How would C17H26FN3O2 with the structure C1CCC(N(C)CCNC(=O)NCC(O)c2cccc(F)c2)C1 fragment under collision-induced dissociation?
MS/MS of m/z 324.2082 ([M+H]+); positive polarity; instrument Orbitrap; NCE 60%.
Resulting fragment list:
44.049 0.50 "C2H6N+"; 58.065 0.50 "C3H8N+"; 69.070 0.13 "C5H9+"; 91.054 0.14 "C7H7+"; 101.071 0.14 "C4H9N2O+"
119.085 0.36; 126.127 0.20 "C8H16N+"; 132.068 0.08 "C8H8N2+"; 146.040 0.51 "C9H5FN+"; 161.107 0.46 "C10H13N2+"
164.051 1.00 "C9H7FNO+"; 176.118 0.15; 178.134 0.08 "C10H16N3+"; 189.082 0.07 "C11H10FN2+"; 207.093 0.57 "C11H12FN2O+"
